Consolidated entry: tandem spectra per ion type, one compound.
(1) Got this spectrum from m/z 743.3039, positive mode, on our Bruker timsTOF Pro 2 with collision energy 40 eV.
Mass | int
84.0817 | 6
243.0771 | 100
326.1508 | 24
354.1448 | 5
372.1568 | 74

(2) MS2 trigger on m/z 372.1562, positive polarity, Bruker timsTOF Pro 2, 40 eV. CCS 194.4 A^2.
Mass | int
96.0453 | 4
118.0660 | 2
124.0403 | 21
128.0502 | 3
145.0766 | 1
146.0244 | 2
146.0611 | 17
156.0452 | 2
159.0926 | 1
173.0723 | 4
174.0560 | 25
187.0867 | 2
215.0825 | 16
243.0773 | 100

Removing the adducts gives 371.1483 from 743.3039 as [2M+H]+; 371.1489 from 372.1562 as [M+H]+.
Q: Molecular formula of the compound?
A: C19H21N3O5
Q: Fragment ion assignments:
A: from the [2M+H]+ precursor, 372.1568 C19H22N3O5+, 354.1448 C19H20N3O4+, 326.1508 C18H20N3O3+, 243.0771 C13H11N2O3+, 84.0817 C5H10N+
Q: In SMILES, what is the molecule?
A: Cc1nc(C)c(C(=O)Nc2cccc(C(=O)N3CCCCC3C(=O)O)c2)o1
Q: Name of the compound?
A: 1-[3-(2,4-dimethyl-1,3-oxazole-5-amido)benzoyl]piperidine-2-carboxylic acid
